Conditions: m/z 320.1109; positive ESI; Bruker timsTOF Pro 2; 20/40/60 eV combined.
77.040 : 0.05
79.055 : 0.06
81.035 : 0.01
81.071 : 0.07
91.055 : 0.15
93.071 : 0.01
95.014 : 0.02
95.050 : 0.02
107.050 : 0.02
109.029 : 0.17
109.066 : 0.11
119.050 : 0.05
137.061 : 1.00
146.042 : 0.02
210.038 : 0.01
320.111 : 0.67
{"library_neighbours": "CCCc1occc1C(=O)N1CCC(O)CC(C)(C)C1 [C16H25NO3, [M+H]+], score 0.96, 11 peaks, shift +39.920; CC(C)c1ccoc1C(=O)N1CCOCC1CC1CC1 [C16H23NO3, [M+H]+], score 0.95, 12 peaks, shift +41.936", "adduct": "[M+H]+", "candidate_formulas": "C9H22NO9P (+1.3 ppm), C14H16F3NO4 (+1.5 ppm), C15H12F3N5 (-2.7 ppm); 59 CHNOPSFCl formulas within 10 ppm", "formula": "C14H16F3NO4", "fragments": "81.071 C6H9+", "smiles": "CC(C)c1ccoc1C(=O)N1CCC(C(=O)O)(C(F)(F)F)C1"}
